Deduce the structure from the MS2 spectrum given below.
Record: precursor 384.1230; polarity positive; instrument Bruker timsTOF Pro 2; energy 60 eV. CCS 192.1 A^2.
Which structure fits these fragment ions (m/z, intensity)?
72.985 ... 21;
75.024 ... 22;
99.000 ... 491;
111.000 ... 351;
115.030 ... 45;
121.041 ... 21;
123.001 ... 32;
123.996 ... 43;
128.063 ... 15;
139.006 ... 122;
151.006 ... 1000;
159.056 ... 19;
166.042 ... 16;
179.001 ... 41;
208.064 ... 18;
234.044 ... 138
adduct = [M+H]+
neutral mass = 383.1149
formula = C19H18ClN5O2
groups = amide; benzene ring; pyridine; aryl chloride
smiles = c1ccc2c(n1)OC(C)CN2C(=O)c1nc(CC)n(-c2ccccc2Cl)n1
